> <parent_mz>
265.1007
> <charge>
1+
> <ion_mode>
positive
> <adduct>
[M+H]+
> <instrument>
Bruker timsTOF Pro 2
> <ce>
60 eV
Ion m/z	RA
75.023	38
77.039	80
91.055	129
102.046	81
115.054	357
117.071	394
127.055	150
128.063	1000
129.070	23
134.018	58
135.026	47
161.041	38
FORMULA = C13H16N2O2S
SMILES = CC(NC(=O)NCCO)c1csc2ccccc12
